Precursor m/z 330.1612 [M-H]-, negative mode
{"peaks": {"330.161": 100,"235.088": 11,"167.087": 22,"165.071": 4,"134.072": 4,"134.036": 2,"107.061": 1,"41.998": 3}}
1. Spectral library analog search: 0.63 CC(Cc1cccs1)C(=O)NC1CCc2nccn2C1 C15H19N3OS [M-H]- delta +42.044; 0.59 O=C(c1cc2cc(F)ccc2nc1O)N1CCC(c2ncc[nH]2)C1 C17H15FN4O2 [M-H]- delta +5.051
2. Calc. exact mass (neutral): 331.1685
3. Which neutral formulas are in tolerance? C21H21N3O (0.0 ppm), C13H22F5N3O (+0.5 ppm), C12H27ClFN3O4 (+3.2 ppm); 18 CHNOPSFCl formulas within 5 ppm
4. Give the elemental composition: C21H21N3O
5. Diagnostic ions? 41.998 = cyanate
6. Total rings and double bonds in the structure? 13
7. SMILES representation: Cn1nc2c(c1NC(=O)c1ccc(Cc3ccccc3)cc1)CCC2
8. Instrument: Orbitrap ID-X, MSn scans merged into one pseudo-MS2
9. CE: stepped or merged NCE 20/40/60
